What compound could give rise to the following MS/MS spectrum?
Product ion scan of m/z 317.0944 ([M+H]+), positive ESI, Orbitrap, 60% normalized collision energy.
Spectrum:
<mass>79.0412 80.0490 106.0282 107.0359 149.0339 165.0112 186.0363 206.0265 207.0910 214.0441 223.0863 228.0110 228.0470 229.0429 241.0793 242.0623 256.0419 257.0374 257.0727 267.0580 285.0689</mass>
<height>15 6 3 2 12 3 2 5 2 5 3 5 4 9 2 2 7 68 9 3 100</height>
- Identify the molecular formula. C16H16N2O3S
- Output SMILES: C1CCc2c(sc(NC(=O)c3ccncc3)c2C(=O)OC)C1
